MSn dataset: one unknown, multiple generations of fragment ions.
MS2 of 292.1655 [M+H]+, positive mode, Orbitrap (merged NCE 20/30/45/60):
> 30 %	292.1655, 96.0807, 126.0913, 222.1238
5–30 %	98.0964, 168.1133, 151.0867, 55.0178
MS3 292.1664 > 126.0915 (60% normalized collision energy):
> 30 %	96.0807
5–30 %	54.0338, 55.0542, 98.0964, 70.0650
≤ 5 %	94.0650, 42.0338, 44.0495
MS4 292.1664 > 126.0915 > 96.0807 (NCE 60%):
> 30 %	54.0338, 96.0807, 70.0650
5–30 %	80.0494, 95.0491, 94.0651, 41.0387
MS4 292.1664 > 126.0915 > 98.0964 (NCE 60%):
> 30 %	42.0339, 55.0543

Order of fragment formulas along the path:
C15H22N3O3+ -(C8H10N2O2)-> C7H12NO+ -(CH2O)-> C6H10N+
C15H22N3O3+ -(C8H10N2O2)-> C7H12NO+ -(CO)-> C6H12N+
Formula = C15H21N3O3
Smiles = C1CC2COC(c3noc(C4CC45CCOC5)n3)CN2C1
